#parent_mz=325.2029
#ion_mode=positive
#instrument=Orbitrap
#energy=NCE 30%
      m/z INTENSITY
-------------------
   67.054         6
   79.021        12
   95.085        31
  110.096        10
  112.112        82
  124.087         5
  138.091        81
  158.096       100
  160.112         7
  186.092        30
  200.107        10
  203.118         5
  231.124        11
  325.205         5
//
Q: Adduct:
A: [M+H-H2O]+
Q: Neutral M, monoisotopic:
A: 342.2056
Q: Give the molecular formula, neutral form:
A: C19H26N4O2
Q: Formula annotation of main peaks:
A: 231.124 C12H15N4O+; 138.091 C8H12NO+; 112.112 C7H14N+; 110.096 C7H12N+; 95.085 C7H11+; 67.054 C5H7+
Q: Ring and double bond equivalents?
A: 9
Q: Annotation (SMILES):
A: Cc1ccc(-n2nnc(CC(=O)N3CCCC3C(C)(C)O)c2C)cc1
